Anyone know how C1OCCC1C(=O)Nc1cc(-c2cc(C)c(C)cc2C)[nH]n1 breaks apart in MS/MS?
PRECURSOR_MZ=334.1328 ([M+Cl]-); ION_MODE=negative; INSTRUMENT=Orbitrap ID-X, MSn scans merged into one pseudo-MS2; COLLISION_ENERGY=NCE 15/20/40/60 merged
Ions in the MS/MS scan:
strong (>30%): 298.1559 [C17H20N3O2-] 200.1192 [C12H14N3-]
medium (5-30%): 226.0985 [C13H12N3O-] 268.1454 [C16H18N3O-]
weak (<5%): 280.1452 [C17H18N3O-] 212.1193 [C13H14N3-]
